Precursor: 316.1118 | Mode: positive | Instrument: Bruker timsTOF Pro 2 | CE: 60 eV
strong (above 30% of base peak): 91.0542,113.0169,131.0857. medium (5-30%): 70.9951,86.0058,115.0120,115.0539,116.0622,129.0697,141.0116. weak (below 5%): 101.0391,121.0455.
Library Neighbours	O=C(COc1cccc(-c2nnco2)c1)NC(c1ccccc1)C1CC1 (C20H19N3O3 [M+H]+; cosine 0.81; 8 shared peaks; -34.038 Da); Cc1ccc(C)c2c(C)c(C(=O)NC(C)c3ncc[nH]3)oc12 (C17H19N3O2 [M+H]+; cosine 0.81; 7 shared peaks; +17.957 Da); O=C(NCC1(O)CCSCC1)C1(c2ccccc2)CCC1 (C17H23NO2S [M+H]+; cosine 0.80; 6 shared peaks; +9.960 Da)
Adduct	[M+H]+
Neutral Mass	315.1041
Formula	C16H17N3O2S
Groups	amide; benzene ring; thiazole
Smiles	NC(=O)Cc1csc(NC(=O)C2CCCc3ccccc32)n1
